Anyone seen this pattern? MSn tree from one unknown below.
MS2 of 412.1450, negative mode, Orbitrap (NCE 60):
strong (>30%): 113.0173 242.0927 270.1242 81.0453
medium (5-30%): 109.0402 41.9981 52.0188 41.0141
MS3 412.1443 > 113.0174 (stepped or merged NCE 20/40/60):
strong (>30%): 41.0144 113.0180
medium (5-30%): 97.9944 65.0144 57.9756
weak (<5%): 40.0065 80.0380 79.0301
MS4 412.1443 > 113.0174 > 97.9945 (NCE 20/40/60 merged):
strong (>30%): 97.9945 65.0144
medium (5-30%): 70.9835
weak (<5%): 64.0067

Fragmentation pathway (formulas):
C20H22N5O3S- -(C16H17N3O3)-> C4H5N2S- -(CH3)-> C3H2N2S-
{"adduct": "[M-H]-", "formula": "C20H23N5O3S", "smiles": "Cc1csc(NC(=O)CN2CCC3(CC2)NC(=O)N(Cc2ccccc2)C3=O)n1"}
